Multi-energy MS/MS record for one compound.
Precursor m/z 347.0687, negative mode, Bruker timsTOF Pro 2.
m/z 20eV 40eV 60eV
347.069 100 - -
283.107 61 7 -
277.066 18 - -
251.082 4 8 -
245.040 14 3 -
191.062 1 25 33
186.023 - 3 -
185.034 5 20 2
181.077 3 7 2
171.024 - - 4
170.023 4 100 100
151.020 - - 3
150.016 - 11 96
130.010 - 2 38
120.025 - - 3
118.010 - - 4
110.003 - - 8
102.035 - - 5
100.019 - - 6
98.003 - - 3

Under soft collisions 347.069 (C14H14F3N2O3S-) leads; under hard collisions 170.023 (C8H3F3N-) leads.
ADDUCT: [M-H]-
FRAGMENTS: 277.066 C13H13N2O3S-; 170.023 C8H3F3N-; 150.016 C8H2F2N-; 130.010 C8HFN-
FORMULA: C14H15F3N2O3S
SMILES: COC1CCC(NS(=O)(=O)c2ccc(C(F)(F)F)c(C#N)c2)C1
